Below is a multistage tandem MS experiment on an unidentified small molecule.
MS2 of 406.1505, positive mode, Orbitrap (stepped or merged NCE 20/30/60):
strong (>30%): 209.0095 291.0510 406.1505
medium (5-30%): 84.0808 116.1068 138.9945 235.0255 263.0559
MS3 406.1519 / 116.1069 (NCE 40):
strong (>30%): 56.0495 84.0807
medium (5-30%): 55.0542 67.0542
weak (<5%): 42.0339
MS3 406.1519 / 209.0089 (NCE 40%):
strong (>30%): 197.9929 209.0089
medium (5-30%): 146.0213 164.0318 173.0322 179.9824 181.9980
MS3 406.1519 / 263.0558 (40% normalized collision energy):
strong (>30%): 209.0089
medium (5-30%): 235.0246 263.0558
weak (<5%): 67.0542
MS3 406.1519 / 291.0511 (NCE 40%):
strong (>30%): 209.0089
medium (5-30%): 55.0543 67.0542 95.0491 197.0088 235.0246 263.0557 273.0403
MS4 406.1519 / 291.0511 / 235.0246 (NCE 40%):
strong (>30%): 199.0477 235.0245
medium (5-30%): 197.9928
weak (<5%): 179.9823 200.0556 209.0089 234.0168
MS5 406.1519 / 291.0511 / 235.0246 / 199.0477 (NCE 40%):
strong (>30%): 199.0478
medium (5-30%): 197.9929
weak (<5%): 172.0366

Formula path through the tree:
C18H24ClF3N3O2+, minus C12H10ClF3N2O gives C6H14NO+
C18H24ClF3N3O2+, minus C11H19NO2 gives C7H5ClF3N2+
C18H24ClF3N3O2+, minus C7H13NO2 gives C11H11ClF3N2+
C18H24ClF3N3O2+, minus C6H13NO gives C12H11ClF3N2O+, minus C3H4O gives C9H7ClF3N2+, minus ClH gives C9H6F3N2+
{"adduct": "[M+H]+", "formula": "C18H23ClF3N3O2", "smiles": "COC1CCCN(C(=O)C2CCN(c3ncc(C(F)(F)F)cc3Cl)CC2)C1"}
